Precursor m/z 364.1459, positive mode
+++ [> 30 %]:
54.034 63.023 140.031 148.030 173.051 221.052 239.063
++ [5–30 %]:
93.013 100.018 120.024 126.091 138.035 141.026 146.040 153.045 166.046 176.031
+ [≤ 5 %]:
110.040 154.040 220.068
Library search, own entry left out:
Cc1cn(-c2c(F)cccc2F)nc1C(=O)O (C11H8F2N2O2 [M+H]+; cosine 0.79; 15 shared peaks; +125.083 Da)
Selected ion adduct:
[M+H]+
Formula:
C18H19F2N3O3
Determine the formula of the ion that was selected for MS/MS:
C18H20F2N3O3+
Structural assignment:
Cc1cn(-c2c(F)cccc2F)nc1C(=O)N1CCOCC12CCOC2
Instrument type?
Orbitrap ID-X, MSn scans merged into one pseudo-MS2
Energy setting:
merged NCE 20/40/45/60
